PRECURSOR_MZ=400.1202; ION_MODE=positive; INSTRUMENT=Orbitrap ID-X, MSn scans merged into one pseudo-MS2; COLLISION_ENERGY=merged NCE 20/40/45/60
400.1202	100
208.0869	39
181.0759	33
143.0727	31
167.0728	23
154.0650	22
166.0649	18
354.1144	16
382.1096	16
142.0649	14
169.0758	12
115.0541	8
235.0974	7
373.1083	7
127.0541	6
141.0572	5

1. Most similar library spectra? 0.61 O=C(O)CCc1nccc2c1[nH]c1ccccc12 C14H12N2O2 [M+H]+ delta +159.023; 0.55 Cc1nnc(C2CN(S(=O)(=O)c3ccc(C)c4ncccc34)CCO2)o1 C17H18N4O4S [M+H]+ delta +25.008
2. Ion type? [M+H]+
3. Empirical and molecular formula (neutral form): C22H14FN5O2
4. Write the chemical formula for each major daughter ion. 382.1096 C22H13FN5O+; 354.1144 C21H13FN5+; 142.0649 C10H8N+; 127.0541 C10H7+
5. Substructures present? carboxylic acid; benzene ring; pyridine; imidazole; aryl fluoride
6. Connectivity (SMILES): c12ncc(-c3ccc(C(=O)O)c(F)c3)nn1c(Cc1ccc3ncccc3c1)cn2
